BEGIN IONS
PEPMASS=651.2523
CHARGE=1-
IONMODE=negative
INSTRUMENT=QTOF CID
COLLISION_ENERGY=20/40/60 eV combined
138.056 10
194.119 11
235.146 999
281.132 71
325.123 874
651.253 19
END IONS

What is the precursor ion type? [2M-H]-
Formula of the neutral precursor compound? C15H22N2O4S
Parent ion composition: C30H43N4O8S2-
Assign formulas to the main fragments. 325.123 C15H21N2O4S-, 281.132 C14H21N2O2S-, 235.146 C13H19N2O2-
Top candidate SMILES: C1(=O)CC(C(=O)NC2(C(=O)O)CCSC2)CN1C1CCCC1
Molecule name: 3-(1-cyclopentyl-5-oxopyrrolidine-3-amido)thiolane-3-carboxylic acid
